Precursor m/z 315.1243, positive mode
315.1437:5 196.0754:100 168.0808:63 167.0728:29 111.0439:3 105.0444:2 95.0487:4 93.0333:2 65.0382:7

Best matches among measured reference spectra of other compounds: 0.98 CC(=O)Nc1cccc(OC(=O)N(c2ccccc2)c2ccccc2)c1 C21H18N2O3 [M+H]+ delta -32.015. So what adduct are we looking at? [M+H]+. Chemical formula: C19H14N4O. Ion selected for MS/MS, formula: C19H15N4O+. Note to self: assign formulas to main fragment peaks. 196.0754 C13H10NO+, 168.0808 C12H10N+, 167.0728 C12H9N+. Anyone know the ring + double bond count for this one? 15. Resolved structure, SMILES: O=C(N(c1ccccc1)c1ccccc1)n1nnc2ccccc21. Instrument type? Orbitrap ID-X. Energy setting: merged NCE 20/30/60.
